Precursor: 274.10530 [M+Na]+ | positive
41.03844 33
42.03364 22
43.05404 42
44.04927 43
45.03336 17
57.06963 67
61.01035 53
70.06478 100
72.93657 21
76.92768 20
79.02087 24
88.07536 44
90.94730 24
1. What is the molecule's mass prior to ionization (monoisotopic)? 251.1158
2. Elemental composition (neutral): C13H17NO4
3. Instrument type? Orbitrap ID-X
4. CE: NCE 60
